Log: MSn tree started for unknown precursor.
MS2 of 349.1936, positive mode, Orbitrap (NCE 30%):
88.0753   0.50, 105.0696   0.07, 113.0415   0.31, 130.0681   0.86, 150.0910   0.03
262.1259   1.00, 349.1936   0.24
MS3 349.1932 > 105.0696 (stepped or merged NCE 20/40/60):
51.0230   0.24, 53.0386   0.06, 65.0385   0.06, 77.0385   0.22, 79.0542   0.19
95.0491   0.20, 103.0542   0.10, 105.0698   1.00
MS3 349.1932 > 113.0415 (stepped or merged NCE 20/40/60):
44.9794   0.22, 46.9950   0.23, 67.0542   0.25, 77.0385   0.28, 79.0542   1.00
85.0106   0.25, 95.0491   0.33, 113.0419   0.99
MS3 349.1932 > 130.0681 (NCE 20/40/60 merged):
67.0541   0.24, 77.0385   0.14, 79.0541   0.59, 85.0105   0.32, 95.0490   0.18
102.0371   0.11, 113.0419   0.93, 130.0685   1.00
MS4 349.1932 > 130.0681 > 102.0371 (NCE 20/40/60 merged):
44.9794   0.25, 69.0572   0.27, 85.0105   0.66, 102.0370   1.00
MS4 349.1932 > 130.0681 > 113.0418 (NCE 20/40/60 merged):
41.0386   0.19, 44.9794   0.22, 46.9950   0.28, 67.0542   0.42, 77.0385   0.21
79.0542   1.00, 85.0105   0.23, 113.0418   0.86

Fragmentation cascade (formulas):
C19H29N2O2S+ -(C11H20N2O2S)-> C8H9+
C19H29N2O2S+ -(C13H20N2O2)-> C6H9S+
C19H29N2O2S+ -(C13H17NO2)-> C6H12NS+ -(C2H4)-> C4H8NS+
C19H29N2O2S+ -(C13H17NO2)-> C6H12NS+ -(H3N)-> C6H9S+
ADDUCT	[M+H]+
FORMULA	C19H28N2O2S
SMILES	Cc1cccc(CC(=O)NCC2(N3CCOCC3)CCSCC2)c1
